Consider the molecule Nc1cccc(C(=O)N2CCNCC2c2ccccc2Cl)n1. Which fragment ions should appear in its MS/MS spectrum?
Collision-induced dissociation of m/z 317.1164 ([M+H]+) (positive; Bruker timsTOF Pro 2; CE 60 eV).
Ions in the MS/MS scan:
{"ms2": [[66.0346, 7], [93.0453, 100], [103.0301, 5], [103.0546, 3], [115.0549, 6], [116.0619, 3], [117.0589, 3], [120.0562, 38], [125.0157, 7], [128.0622, 3], [130.0658, 8], [144.0815, 4], [164.0820, 3]]}
CCS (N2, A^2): 172.9
